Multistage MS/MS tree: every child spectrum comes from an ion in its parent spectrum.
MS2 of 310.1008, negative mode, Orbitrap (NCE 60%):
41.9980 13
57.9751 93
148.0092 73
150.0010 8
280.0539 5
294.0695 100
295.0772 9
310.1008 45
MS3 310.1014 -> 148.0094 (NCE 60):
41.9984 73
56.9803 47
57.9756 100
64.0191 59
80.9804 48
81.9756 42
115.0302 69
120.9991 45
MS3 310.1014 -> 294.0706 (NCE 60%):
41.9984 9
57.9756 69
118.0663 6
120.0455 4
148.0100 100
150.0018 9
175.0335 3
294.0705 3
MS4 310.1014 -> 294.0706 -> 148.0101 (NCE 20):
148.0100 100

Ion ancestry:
C17H16N3OS- -(C10H12NO)-> C7H4N2S-
C17H16N3OS- -(CH4)-> C16H12N3OS- -(C9H8NO)-> C7H4N2S-
Selected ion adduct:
[M-H]-
Which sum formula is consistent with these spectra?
C17H17N3OS
Annotated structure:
CC(C)(C)c1cc(C(=O)Nc2nc3ccccc3s2)ccn1
